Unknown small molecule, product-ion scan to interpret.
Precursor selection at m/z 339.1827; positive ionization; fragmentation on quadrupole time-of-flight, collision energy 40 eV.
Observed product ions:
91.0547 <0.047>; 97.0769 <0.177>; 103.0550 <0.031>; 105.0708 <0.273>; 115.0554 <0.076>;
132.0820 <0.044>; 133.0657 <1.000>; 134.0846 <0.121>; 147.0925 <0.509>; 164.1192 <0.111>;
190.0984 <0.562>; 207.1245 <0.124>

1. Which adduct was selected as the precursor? [M+H]+
2. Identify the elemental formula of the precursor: C19H23N4O2+
3. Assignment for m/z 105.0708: C8H9+
4. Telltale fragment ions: 91.0547 = benzyl/tropylium
5. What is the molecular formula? C19H22N4O2
6. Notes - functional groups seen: alcohol, urea, benzene ring, pyrimidine
7. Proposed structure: C(CNC(=O)NC1c2ccccc2CC1O)c1cnc(C2CC2)nc1
8. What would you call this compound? 1-[2-(2-cyclopropylpyrimidin-5-yl)ethyl]-3-[(1R,2S)-2-hydroxy-2,3-dihydro-1H-inden-1-yl]urea
